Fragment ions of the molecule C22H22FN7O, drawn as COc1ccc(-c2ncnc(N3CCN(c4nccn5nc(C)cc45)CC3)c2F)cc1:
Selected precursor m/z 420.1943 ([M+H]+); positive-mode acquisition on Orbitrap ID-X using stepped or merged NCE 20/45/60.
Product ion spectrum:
420.194:100 201.113:95 175.098:38 246.104:36 231.080:11 203.085:8 214.086:4 71.085:4 150.066:3 134.071:2 173.082:2 272.119:2
